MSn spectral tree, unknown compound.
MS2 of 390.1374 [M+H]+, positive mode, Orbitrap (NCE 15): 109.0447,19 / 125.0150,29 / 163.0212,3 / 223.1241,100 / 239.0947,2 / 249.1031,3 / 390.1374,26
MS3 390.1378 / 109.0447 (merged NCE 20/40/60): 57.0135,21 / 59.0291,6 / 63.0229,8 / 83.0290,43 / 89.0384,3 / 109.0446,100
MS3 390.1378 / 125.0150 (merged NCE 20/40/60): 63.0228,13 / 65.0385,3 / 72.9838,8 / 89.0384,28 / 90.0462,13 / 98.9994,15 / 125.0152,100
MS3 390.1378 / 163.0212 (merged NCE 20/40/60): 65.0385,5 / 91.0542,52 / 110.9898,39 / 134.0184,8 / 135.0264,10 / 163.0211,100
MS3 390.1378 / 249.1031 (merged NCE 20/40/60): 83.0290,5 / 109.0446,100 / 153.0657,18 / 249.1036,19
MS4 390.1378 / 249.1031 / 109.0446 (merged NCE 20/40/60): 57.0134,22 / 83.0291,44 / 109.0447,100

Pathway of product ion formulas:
C20H22ClFN3O2+, minus C13H16ClN3O2 gives C7H6F+
C20H22ClFN3O2+, minus C13H16FN3O2 gives C7H6Cl+
C20H22ClFN3O2+, minus C7H8ClN gives C13H14FN2O2+, minus C6H8N2O2 gives C7H6F+
1. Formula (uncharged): C20H21ClFN3O2
2. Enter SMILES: O=C(NCc1ccc(Cl)cc1)NCC1CC(=O)N(Cc2ccc(F)cc2)C1
